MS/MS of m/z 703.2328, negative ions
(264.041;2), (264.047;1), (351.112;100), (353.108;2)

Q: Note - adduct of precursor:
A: [2M-H]-
Q: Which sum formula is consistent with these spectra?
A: C17H21ClN2O4
Q: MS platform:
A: Bruker timsTOF Pro 2
Q: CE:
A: 40 eV
Q: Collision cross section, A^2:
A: 249.3
